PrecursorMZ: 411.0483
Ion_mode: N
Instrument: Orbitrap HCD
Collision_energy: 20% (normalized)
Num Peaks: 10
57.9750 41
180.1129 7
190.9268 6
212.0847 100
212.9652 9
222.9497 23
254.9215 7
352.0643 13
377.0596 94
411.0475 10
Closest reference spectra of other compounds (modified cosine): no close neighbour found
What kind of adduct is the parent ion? [M-H]-
Mass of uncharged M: 412.0569
Suggest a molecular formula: C16H21BrN4O2S
Which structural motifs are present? amide, tertiary amine, benzene ring, piperidine, aryl bromide
Putative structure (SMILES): O=C(CCN1CCCCC1)NNC(=S)NC(=O)c1ccc(Br)cc1
